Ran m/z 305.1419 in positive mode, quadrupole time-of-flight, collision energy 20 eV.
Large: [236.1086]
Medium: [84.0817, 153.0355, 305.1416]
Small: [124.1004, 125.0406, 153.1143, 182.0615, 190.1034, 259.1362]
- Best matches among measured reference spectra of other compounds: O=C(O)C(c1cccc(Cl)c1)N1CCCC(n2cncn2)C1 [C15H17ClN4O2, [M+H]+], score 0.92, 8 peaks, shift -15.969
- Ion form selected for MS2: [M+H]+
- Suggest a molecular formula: C15H17FN4O2
- What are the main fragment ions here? 259.1362 C14H16FN4+, 236.1086 C13H15FNO2+, 153.0355 C8H6FO2+, 125.0406 C7H6FO+, 84.0817 C5H10N+
- Diagnostic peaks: 84.0817 = tetrahydropyridinium (piperidine type)
- Suggested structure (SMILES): O=C(O)C(c1ccc(F)cc1)N1CCCC(n2ccnn2)C1
